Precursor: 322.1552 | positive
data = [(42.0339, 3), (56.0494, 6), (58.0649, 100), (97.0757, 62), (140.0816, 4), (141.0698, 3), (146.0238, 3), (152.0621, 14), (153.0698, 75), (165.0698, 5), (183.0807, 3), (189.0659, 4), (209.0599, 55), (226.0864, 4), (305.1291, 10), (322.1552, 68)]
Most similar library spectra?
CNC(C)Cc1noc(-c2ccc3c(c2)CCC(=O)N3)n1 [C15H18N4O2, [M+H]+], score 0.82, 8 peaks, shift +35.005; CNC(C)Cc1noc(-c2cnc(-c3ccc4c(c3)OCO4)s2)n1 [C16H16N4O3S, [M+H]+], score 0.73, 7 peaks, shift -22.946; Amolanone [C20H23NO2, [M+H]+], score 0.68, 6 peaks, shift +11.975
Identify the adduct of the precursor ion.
[M+H]+
Formula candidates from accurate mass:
C12H24F4NO2P (-0.5 ppm), C19H19N3O2 (+0.6 ppm), C11H20F5N3O2 (+1.1 ppm); 17 CHNOPSFCl formulas within 5 ppm
Neutral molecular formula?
C19H19N3O2
Number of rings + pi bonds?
12
Annotated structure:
CNC(C)Cc1noc(-c2oc3c(ccc4ccccc43)c2C)n1
Instrument:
Orbitrap ID-X
CE:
stepped or merged NCE 20/30/60
